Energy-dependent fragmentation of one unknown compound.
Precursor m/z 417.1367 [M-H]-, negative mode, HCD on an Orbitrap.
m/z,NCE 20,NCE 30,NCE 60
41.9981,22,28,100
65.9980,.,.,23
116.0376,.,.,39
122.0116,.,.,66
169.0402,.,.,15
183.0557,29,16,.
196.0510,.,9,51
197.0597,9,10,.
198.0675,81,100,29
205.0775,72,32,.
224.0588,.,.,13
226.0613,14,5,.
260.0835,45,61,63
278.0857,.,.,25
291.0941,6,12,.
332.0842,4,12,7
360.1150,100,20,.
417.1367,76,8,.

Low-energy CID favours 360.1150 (C21H15FN3O2-), whereas high-energy CID favours 41.9981 (CNO-).
Question: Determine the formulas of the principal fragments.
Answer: 360.1150 C21H15FN3O2-, 332.0842 C19H11FN3O2-, 291.0941 C18H12FN2O-, 278.0857 C17H11FN2O-, 226.0613 C12H8N3O2-, 224.0588 C13H8N2O2-, 198.0675 C11H8N3O-, 196.0510 C11H6N3O-
Question: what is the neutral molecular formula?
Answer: C23H19FN4O3
Question: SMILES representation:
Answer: C#CCNC(=O)c1cccc(-c2noc(C3CC(=O)N(C)C3c3ccc(F)cc3)n2)c1
